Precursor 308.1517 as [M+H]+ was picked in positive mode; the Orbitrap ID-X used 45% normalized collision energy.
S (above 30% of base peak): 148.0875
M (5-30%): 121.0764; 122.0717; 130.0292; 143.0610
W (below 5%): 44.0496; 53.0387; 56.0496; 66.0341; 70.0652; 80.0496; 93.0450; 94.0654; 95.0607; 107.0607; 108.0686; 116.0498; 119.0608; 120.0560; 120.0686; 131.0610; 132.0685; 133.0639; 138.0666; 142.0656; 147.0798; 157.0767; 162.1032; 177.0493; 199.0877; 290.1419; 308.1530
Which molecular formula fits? C17H17N5O. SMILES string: Cc1ccc(N2CC(N(C)C(=O)c3ccc(C#N)cc3)C2)nn1.
